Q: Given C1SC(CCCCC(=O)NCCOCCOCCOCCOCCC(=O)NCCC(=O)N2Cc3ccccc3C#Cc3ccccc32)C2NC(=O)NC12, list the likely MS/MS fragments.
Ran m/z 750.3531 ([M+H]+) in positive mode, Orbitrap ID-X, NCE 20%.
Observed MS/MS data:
abundant (> 30 %): m/z 270.128
less abundant (5–30 %): m/z 420.218
low abundance (≤ 5 %): m/z 99.044 [C5H7O2+]	126.055 [C6H8NO2+]	188.092 [C8H14NO4+]	206.097 [C15H12N+]	260.108	545.265
